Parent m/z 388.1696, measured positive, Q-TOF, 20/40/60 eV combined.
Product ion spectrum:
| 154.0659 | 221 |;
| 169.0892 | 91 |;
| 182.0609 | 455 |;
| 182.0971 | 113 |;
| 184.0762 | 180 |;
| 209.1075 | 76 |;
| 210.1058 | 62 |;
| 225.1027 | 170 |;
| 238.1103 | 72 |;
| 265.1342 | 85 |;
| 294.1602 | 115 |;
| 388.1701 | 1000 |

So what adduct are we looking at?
[M+H]+
Calc. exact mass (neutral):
387.1617
Possible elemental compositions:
C11H27FN7O3PS (+1.4 ppm), C20H25N3O3S (+1.7 ppm), C21H18FN7 (+4.0 ppm), C14H26N7O2PS (+4.4 ppm), C20H28ClF2NS (+6.2 ppm); 94 CHNOPSFCl formulas within 10 ppm
So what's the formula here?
C20H25N3O3S
Peak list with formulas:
294.1602 C18H20N3O+, 265.1342 C17H17N2O+, 238.1103 C15H14N2O+, 225.1027 C14H13N2O+, 209.1075 C14H13N2+, 184.0762 C12H10NO+, 182.0609 C12H8NO+, 154.0659 C11H8N+
Suggested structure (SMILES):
C1CC(N(CC)S(C)(=O)=O)CCN1C(=O)c1cncc(-c2ccccc2)c1
